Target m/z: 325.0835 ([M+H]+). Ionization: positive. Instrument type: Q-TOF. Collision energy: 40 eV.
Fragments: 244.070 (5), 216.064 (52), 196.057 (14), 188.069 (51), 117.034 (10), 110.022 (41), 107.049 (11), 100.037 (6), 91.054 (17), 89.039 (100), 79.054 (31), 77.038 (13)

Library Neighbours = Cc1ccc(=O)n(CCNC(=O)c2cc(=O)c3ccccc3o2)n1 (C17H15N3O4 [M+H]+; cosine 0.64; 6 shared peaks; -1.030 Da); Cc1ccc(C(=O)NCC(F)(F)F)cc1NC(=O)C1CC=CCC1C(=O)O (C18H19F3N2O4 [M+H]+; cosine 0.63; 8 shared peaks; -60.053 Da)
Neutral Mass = 324.0755
Formula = C12H15F3N2O3S
Fragments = 216.064 C10H9F3NO+; 188.069 C9H9F3N+; 110.022 C3H3F3N+; 89.039 C7H5+; 79.054 C6H7+
Diagnostic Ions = 91.054 = benzyl/tropylium, 77.038 = phenyl
Smiles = CCNS(=O)(=O)c1ccc(CC(=O)NCC(F)(F)F)cc1
